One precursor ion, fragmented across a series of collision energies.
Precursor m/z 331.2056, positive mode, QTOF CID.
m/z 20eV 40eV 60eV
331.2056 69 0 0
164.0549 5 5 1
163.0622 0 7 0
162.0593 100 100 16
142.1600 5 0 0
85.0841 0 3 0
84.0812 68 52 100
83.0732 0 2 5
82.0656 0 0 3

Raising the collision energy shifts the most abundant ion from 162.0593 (C6H12NO2S+) to 84.0812 (C5H10N+).
What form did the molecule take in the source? [M+H]+. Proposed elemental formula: C16H30N2O3S. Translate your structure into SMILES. CS(=O)(=O)N1CCCCC1C(=O)NCC1CCCCCCC1.
